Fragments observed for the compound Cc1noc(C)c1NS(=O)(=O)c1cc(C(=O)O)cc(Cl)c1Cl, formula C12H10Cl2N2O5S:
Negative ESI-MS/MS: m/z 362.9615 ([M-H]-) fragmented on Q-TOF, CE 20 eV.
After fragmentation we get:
strong (>30%): 208.923 [C6H3Cl2O2S-]
medium (5-30%): 362.962 [C12H9Cl2N2O5S-] 318.972 [C11H9Cl2N2O3S-] 252.913 [C7H3Cl2O4S-] 207.916 [C6H2Cl2O2S-] 188.951 [C7H3Cl2O2-] 175.018 [C5H7N2O3S-] 144.962 [C6H3Cl2-]
CCS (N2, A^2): 169.4
